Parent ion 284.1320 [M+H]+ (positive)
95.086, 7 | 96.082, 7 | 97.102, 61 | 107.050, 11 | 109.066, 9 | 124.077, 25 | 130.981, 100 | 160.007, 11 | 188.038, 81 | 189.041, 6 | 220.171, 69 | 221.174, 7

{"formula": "C14H21NO3S", "smiles": "C=CCN(CC1CCCCC1)S(=O)(=O)c1ccco1", "instrument": "Bruker timsTOF Pro 2", "collision_energy": "20 eV", "ccs": "160.3"}
